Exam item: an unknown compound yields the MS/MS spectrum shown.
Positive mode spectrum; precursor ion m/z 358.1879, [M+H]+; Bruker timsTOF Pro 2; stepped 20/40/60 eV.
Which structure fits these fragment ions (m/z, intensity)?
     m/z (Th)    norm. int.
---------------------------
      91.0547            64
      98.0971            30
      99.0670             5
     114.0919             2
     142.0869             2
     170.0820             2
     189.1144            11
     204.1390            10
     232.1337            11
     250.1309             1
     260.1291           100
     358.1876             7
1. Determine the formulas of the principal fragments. 260.1291 C15H18NO3+; 232.1337 C14H18NO2+; 204.1390 C13H18NO+; 98.0971 C6H12N+; 91.0547 C7H7+
2. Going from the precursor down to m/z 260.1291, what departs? C3H6N4
3. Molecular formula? C18H23N5O3
4. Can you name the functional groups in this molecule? amide; lactam; benzene ring
5. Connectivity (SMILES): Cn1cnnc1NC(=O)CN1CCCCC(OCc2ccccc2)C1=O
